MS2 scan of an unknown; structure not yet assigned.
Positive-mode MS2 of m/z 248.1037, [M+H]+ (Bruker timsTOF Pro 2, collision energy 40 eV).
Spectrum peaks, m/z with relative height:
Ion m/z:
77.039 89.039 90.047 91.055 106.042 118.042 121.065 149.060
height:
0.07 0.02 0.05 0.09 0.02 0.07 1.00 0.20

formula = C12H13N3O3
smiles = c1(NCc2ccc(C(=O)OC)cc2)nnc(C)o1
name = methyl 4-{[(5-methyl-1,3,4-oxadiazol-2-yl)amino]methyl}benzoate
